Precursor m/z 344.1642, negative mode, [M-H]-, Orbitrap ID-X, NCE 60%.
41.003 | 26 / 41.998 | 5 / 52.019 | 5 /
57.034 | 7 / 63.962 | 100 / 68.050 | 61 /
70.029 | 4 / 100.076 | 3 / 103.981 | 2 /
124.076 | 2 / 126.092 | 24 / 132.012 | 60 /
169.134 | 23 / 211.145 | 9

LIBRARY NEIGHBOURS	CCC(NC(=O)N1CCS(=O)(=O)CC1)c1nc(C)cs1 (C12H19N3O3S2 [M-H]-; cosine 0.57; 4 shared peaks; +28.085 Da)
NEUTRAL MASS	345.1722
CANDIDATE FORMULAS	C15H27N3O4S (-2.2 ppm), C15H24F5NO2 (-3.6 ppm), C15H25ClFN5O (-4.9 ppm); 26 CHNOPSFCl formulas within 5 ppm
FORMULA	C15H27N3O4S
PRECURSOR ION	C15H26N3O4S-
FRAGMENTS	132.012 C4H6NO2S-, 68.050 C4H6N-, 63.962 O2S-
DIAGNOSTIC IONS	41.998 = cyanate
GROUPS	amide; lactam; sulfonamide; piperazine
SMILES	CC(C)N1C(=O)CN(C(=O)CC2(C)CCS(=O)(=O)N2)CC1(C)C
